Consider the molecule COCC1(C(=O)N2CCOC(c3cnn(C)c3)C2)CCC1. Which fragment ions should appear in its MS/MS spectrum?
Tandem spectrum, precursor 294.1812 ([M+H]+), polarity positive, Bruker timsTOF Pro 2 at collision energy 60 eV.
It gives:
abundant: 67.055 / 95.061
less abundant: 65.039 / 107.061 / 99.081 / 109.077 / 80.049 / 95.050 / 94.066 / 105.045 / 77.039
low abundance: 82.065 / 118.066 / 119.060 / 83.060
CCS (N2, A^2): 168.1
